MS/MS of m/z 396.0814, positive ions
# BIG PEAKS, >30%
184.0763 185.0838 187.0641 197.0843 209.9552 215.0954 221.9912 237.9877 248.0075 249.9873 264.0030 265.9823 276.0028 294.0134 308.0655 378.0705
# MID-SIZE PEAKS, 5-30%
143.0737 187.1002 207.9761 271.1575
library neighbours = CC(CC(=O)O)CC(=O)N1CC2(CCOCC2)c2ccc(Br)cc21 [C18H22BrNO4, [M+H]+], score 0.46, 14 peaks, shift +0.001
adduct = [M+H]+
formula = C18H22BrNO4
smiles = CC(C)(CC(=O)N1CC2(CCOCC2)c2ccc(Br)cc21)C(=O)O
instrument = Bruker timsTOF Pro 2
collision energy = 40 eV
ccs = 186.1
